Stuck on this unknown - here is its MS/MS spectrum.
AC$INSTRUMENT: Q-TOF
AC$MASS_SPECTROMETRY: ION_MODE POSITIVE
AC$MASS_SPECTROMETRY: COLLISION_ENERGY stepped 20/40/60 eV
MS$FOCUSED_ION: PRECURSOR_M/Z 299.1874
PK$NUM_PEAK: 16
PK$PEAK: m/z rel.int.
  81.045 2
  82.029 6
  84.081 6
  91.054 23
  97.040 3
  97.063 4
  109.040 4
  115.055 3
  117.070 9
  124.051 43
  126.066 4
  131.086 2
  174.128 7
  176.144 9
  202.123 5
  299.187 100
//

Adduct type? [M+H]+. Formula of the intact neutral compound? C17H22N4O. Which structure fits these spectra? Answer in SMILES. Cn1ncc(C(=O)N2CCCCC2Cc2ccccc2)c1N. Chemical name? 4-(2-benzylpiperidine-1-carbonyl)-1-methyl-1H-pyrazol-5-amine.
